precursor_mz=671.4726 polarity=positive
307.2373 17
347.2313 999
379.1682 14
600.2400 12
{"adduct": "[2M+Na]+", "neutral_mass": "324.2413", "formula": "C18H32N2O3", "smiles": "CC(CC(=O)NCC1(O)CCCC(C)(C)C1)N1CCCCC1=O", "instrument": "Bruker timsTOF Pro 2", "collision_energy": "40 eV", "ccs": "254.8"}
